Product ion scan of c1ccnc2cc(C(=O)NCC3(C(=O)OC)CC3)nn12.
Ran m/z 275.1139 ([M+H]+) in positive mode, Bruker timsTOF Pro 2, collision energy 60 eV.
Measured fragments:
Strong, >30%: 146.035 [C7H4N3O+]
Medium, 5-30%: 118.041 [C6H4N3+]; 91.030
Weak, <5%: 66.034 [C4H4N+]; 145.052 [C7H5N4+]; 64.019 [C4H2N+]
Collision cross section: 161.3
